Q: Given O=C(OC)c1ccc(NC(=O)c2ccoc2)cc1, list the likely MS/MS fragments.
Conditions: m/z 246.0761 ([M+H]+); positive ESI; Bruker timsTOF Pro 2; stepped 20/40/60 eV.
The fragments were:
**intense, above 30% of base peak** 95.013 [C5H3O2+], 170.060 [C11H8NO+], 214.053
**moderate, 5-30%** 246.074
**faint, below 5%** 72.994
